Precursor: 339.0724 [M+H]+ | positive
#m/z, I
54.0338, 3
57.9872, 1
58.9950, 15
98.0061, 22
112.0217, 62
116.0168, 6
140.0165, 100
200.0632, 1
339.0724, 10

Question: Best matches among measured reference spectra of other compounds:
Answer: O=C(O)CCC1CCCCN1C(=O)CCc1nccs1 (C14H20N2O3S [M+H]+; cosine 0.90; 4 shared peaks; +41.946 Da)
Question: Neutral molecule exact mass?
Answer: 338.0649
Question: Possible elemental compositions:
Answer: C14H12F2N4O2S (+0.7 ppm), C19H15ClN2S (+2.0 ppm), C18H17Cl2FO (+3.2 ppm); 53 CHNOPSFCl formulas within 5 ppm
Question: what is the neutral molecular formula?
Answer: C14H12F2N4O2S
Question: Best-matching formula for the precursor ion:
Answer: C14H13F2N4O2S+
Question: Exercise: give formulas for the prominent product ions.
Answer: 112.0217 C5H6NS+, 98.0061 C4H4NS+
Question: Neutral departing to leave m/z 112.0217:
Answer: C9H7F2N3O2
Question: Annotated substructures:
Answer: pyridine, thiazole
Question: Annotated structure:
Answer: FC(F)COc1ncccc1-c1noc(CCc2nccs2)n1
Question: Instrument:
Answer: Orbitrap ID-X, MSn scans merged into one pseudo-MS2
Question: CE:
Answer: stepped or merged NCE 20/30/40/60
